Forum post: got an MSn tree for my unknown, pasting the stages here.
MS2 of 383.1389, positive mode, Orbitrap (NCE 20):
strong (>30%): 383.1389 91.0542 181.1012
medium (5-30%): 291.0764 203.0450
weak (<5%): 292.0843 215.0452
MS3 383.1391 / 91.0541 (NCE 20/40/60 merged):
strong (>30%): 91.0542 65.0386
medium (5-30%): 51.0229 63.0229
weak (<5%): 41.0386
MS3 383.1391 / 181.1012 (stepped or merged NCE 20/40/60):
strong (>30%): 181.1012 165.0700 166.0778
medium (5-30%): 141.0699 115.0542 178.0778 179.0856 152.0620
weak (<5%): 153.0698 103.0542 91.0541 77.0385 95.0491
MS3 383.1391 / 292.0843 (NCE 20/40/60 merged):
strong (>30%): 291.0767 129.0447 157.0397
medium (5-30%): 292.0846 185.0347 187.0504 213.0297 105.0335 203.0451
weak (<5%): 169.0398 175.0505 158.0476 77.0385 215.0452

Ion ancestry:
C24H19N2O3+, minus C17H12N2O3 gives C7H7+
C24H19N2O3+, minus C7H7 gives C17H12N2O3+
1. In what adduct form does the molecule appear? [M+H]+
2. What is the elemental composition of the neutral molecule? C24H18N2O3
3. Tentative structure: c1ccccc1COc1cc2c(=O)c(C#N)c[nH]c2cc1OCc1ccccc1
